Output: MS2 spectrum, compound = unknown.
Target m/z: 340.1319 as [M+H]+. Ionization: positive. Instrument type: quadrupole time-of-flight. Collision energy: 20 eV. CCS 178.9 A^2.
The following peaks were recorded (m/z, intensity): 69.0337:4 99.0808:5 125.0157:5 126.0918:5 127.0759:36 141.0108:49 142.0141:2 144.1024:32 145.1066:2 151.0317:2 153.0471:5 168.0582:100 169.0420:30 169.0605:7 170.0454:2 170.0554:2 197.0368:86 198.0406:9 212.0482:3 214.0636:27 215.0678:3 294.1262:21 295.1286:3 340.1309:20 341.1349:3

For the [M+H]+ case the neutral comes to 340.1319 - 1.0073 = 339.1246 Da.
Accurate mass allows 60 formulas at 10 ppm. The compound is C17H22ClNO4 (+2.6 ppm, 7 rings plus double bonds).
Interpreting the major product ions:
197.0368 C10H10ClO2+, loss of C7H13NO2
168.0582 C9H11ClN+, loss of C8H12O4
144.1024 C7H14NO2+, loss of C10H9ClO2
141.0108 C7H6ClO+, loss of C10H17NO3
127.0759 C7H11O2+, loss of C10H12ClNO2
Substructures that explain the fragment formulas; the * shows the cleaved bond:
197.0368 *C(CC)(C(=O)O)c1ccc(Cl)cc1
168.0582 *NC(*)(CC)c1ccc(Cl)cc1
144.1024 *NC(=O)C1CCOC1CC
127.0759 *C(=O)C1CCOC1CC
ID: CCC1OCCC1C(=O)NC(CC)(C(=O)O)c1ccc(Cl)cc1  FORMULA: C17H22ClNO4
